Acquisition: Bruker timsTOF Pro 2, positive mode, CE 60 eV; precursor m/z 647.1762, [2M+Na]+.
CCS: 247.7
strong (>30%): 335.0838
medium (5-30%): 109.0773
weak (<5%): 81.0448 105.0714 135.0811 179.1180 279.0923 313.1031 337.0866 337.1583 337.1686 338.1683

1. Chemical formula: C17H16N2O2S
2. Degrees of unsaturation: 11
3. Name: N-[1-(2-methoxyphenyl)ethyl]-1,3-benzothiazole-6-carboxamide
4. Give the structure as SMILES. COc1ccccc1C(C)NC(=O)c1ccc2ncsc2c1
